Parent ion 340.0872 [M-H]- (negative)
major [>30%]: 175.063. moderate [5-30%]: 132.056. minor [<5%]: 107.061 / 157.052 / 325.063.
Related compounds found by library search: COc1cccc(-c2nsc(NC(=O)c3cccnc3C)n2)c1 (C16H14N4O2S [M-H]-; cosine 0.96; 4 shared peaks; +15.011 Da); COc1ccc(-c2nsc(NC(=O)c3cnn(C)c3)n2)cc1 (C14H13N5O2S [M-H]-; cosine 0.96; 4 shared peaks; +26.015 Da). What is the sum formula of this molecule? C16H15N5O2S. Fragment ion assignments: 132.056 C7H6N3-. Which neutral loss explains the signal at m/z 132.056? C9H8N2O2S. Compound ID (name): N-[3-(4-methoxyphenyl)-1,2,4-thiadiazol-5-yl]-2,4-dimethylpyrimidine-5-carboxamide. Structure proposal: COc1ccc(-c2nsc(NC(=O)c3cnc(C)nc3C)n2)cc1. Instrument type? Bruker timsTOF Pro 2. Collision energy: 40 eV. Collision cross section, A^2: 195.7.
